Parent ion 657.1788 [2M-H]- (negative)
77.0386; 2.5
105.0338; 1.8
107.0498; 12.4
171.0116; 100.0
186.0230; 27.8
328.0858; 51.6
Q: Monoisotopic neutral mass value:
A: 329.0933
Q: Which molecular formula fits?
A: C14H19NO6S
Q: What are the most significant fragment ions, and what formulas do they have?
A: 328.0858 C14H18NO6S-, 186.0230 C7H8NO3S-, 171.0116 C7H7O3S-, 107.0498 C7H7O-
Q: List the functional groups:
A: carboxylic acid, methoxy, sulfonamide, benzene ring
Q: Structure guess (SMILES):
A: O1CCC(C(NS(=O)(=O)c2ccccc2OC)C(=O)O)CC1
Q: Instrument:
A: Bruker timsTOF Pro 2
Q: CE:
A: 60 eV
Q: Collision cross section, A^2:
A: 237.7
